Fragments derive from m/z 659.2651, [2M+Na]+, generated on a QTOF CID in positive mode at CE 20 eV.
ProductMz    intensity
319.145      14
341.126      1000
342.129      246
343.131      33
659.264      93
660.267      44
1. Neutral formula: C20H18N2O2
